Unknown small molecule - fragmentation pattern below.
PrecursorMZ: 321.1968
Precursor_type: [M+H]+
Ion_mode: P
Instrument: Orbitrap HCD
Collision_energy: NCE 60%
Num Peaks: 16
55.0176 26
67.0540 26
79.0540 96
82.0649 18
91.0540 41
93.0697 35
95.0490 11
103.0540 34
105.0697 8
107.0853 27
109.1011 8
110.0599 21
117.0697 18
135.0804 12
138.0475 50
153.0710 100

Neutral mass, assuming [M+H]+: 321.1968 - 1.0073 = 320.1895 Da.
Exam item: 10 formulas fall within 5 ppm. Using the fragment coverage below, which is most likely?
C13H26ClFN6 +1.2 ppm, 70%
C18H25FN2O2 -1.5 ppm, 100%
C21H24N2O +2.1 ppm, 72%
C19H29O2P -3.1 ppm, 64%
C11H22F2N8O +3.3 ppm, 90%
C18H25FN2O2 explains the most fragment signal, so it is taken as the formula (-1.5 ppm, 7 rings plus double bonds).
MS2 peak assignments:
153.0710 C9H10FO+, loss of C9H16N2O
138.0475 C8H7FO+, loss of C10H19N2O
107.0853 C8H11+, loss of C10H15FN2O2
103.0540 C8H7+, loss of C10H19FN2O2
93.0697 C7H9+, loss of C11H17FN2O2
91.0540 C7H7+, loss of C11H19FN2O2; benzyl/tropylium
79.0540 C6H7+, loss of C12H19FN2O2
Structural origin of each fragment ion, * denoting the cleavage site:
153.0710 *CCc1cc(F)ccc1OC
138.0475 *Cc1cc(F)ccc1OC
107.0853 *C1CCC2(CC1)CC2*
Formula C18H25FN2O2 - structure COc1ccc(F)cc1CCNC(=O)C1CC12CCC(N)CC2.
